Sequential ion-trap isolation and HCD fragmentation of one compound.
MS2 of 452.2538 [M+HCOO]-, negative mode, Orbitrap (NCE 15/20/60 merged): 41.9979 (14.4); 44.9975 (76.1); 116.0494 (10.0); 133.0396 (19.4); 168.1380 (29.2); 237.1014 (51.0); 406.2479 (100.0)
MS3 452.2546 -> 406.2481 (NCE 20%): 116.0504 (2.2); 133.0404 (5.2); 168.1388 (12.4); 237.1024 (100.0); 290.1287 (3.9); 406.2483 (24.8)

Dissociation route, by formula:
C26H34N3O4- -(CH2O2)-> C25H32N3O2-
What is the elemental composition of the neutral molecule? C25H33N3O2
In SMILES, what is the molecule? c1ccccc1CC(NC(=O)C1CCC(C(C)C)CC1)C(=O)NCc1ccccn1
